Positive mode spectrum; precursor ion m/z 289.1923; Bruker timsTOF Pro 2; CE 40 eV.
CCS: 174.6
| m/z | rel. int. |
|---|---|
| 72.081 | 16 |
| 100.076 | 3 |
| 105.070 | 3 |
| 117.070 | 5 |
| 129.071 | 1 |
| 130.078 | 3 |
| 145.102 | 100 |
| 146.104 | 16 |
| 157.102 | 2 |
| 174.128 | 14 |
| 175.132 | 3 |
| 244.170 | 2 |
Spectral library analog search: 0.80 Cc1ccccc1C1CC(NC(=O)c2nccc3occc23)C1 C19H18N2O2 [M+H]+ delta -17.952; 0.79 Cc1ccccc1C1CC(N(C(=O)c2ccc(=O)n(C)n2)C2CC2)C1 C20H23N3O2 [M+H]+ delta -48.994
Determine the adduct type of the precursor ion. [M+H]+
Possible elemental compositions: C16H29ClO2 (-2.0 ppm), C17H24N2O2 (+4.3 ppm), C10H21FN8O (+9.7 ppm); 13 CHNOPSFCl formulas within 10 ppm
Formula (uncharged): C17H24N2O2
Suggested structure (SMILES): CC(C)(CNC(=O)Cc1ccc2c(c1)CCCC2)C(N)=O
